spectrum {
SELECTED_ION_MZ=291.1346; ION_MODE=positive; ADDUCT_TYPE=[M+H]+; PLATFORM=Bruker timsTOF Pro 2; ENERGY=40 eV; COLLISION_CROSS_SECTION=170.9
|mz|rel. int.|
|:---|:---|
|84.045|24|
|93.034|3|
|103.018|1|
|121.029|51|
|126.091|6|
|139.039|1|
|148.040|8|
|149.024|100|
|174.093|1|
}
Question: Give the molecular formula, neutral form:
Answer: C15H18N2O4
Question: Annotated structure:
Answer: OC(=O)c1cccc(C(=O)NC2CCN(C(C)C)C2=O)c1
